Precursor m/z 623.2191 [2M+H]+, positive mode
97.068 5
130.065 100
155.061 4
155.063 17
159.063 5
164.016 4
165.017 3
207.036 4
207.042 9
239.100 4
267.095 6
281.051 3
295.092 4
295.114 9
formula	C17H14FN3O2
diagnostic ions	130.065 = indolylmethyl (quinolinium)
smiles	NC(=O)c1cc(NC(=O)Cc2c[nH]c3ccccc23)ccc1F
name	2-fluoro-5-[2-(1H-indol-3-yl)acetamido]benzamide
instrument	Bruker timsTOF Pro 2
collision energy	60 eV
ccs	235.0
